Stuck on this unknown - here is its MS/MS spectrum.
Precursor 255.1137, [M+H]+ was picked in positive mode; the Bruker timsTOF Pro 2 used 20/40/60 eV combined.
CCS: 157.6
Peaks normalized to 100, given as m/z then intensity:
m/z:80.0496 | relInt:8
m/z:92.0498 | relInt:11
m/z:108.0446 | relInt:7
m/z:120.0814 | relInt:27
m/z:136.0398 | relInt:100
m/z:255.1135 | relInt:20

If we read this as [M+H]+, the neutral should be 255.1137 - 1.0073 = 254.1064 Da.
formula_candidates=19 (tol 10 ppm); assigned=C15H14N2O2; error=+3.5 ppm; rdbe=10
The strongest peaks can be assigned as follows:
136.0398 C7H6NO2+, loss of C8H9N
120.0814 C8H10N+, loss of C7H5NO2
108.0446 C6H6NO+, loss of C9H9NO
92.0498 C6H6N+, loss of C9H9NO2
80.0496 C5H6N+, loss of C10H9NO2
Substructure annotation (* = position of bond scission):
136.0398 *C(=O)c1c[nH]c(C)cc1=O
120.0814 *N1CCc2ccccc21
108.0446 *c1c[nH]c(C)cc1=O
Which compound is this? 5-(2,3-dihydro-1H-indole-1-carbonyl)-2-methyl-1,4-dihydropyridin-4-one, C15H14N2O2, SMILES O=C(c1c[nH]c(C)cc1=O)N1CCc2ccccc21.
